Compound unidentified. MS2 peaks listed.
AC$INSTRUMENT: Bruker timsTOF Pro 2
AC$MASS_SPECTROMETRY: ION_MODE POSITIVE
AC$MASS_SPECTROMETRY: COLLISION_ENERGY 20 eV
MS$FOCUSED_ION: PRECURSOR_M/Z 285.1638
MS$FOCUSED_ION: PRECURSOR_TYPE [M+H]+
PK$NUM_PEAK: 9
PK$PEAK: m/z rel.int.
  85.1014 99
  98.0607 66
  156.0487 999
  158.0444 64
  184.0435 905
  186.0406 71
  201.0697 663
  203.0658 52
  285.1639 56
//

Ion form [M+H]+; neutral M computed as 285.1638 - 1.0073 = 284.1565.
A 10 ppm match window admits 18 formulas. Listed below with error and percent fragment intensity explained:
C7H24N8S2 0.0 ppm, 57%
C12H18F2N6 +1.5 ppm, 91%
C14H24N2O2S +2.4 ppm, 94%
C9H25ClN6S +5.4 ppm, 91%
C7H21FN8OS +7.8 ppm, 59%
C14H24N2O2S or C12H18F2N6? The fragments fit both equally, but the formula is C14H24N2O2S (+2.4 ppm, RDBE 4).
Interpreting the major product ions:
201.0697 C8H13N2O2S+, loss of C6H12
184.0435 C8H10NO2S+, loss of C6H15N
156.0487 C7H10NOS+, loss of C7H15NO
98.0607 C5H8NO+, loss of C9H17NOS
85.1014 C6H13+, loss of C8H12N2O2S
The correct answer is 7a-methyl-N-(3-methylpentan-3-yl)-5-oxo-hexahydropyrrolo[2,1-b][1,3]thiazole-3-carboxamide, C14H24N2O2S, SMILES CCC(C)(CC)NC(=O)C1CSC2(C)CCC(=O)N12.
